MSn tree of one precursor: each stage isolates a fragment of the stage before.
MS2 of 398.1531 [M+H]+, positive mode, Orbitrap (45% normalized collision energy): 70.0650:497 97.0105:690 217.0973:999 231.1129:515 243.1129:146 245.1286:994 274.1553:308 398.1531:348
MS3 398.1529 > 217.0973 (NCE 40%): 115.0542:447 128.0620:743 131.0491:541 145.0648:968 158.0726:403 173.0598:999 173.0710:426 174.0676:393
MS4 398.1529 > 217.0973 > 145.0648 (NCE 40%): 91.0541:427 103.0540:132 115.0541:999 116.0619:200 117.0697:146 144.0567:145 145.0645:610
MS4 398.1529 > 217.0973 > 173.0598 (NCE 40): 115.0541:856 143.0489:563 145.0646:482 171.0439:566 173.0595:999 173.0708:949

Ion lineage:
C21H24N3O3S+ -(C9H11NOS)-> C12H13N2O2+ -(CH4N2)-> C11H9O2+
1. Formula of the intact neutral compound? C21H23N3O3S
2. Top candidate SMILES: COc1ccc(-c2cc3n(n2)CCCN(C(=O)Cc2cccs2)C3)cc1OC
